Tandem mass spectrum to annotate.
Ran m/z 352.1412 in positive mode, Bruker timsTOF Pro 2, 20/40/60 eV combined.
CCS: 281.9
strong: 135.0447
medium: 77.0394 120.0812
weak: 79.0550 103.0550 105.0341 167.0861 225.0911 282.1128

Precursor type [M+H]+; M(neutral) = 352.1412 - 1.0073 = 351.1339 Da.
Even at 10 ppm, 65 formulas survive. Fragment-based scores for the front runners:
C15H18FN5O4 -1.0 ppm, 100%
C18H17N5O3 +2.2 ppm, 100%
C16H22N3O4P -2.5 ppm, 100%
Tied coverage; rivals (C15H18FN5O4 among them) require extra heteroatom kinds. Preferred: C18H17N5O3, +2.2 ppm, RDBE 13.
Main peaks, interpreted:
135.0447 C8H7O2+, loss of C10H11N5O; methylenedioxybenzyl or methoxybenzoyl
120.0812 C8H10N+, loss of C10H8N4O3
105.0341 C7H5O+, loss of C11H13N5O2
77.0394 C6H5+, loss of C12H13N5O3; phenyl
Suggested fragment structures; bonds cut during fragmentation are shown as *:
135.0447 *Cc1ccc2c(c1)OCO2
77.0394 *c1ccccc1
The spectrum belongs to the C18H17N5O3 compound O=C(NCc1ccc2c(c1)OCO2)C(Cc1ccccc1)n1cnnn1.
